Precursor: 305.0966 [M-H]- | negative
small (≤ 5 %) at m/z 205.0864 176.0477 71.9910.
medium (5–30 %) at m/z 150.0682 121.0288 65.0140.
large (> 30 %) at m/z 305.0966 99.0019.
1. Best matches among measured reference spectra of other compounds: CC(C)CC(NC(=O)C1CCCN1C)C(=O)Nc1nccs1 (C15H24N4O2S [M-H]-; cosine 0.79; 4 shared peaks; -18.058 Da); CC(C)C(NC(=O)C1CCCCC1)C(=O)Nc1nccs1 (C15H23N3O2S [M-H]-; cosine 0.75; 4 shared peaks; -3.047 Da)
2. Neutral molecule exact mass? 306.1038
3. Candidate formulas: C15H18N2O3S (+0.2 ppm), C13H12F2N6O (-0.6 ppm), C10H19ClN6OS (+3.0 ppm), C10H18F4N2O2S (+4.5 ppm); 26 CHNOPSFCl formulas within 5 ppm
4. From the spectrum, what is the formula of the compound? C15H18N2O3S
5. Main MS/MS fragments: 205.0864 C12H13O3-, 150.0682 C9H10O2-, 99.0019 C3H3N2S-
6. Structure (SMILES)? c1cnc(NC(=O)Cc2ccc(OCC)c(OCC)c2)s1
7. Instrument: Orbitrap ID-X
8. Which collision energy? merged NCE 20/30/60
